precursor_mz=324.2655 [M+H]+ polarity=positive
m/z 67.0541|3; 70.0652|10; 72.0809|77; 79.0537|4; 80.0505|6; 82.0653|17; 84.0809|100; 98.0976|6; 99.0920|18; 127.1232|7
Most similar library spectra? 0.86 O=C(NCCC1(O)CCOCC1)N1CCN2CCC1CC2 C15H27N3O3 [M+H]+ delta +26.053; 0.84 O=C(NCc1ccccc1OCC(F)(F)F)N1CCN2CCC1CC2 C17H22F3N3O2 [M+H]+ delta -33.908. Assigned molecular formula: C18H33N3O2. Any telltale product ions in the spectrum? 84.0809 = tetrahydropyridinium (piperidine type). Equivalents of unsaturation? 4. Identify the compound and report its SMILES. CC(C)(C)OC1CC(CCNC(=O)N2CCN3CCC2CC3)C1. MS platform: Bruker timsTOF Pro 2. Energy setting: 60 eV. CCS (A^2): 189.1.
